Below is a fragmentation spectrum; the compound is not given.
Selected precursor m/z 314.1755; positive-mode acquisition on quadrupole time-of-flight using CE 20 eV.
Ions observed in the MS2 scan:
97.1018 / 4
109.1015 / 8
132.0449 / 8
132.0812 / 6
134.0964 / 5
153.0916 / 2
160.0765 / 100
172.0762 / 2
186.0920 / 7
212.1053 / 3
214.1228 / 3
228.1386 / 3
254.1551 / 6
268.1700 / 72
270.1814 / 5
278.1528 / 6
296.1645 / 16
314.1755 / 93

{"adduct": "[M+H]+", "formula": "C19H23NO3", "name": "4,7,7-trimethyl-1-(1,2,3,4-tetrahydroquinoline-1-carbonyl)-2-oxabicyclo[2.2.1]heptan-3-one", "smiles": "CC12CCC(C(=O)N3CCCc4ccccc43)(OC1=O)C2(C)C"}
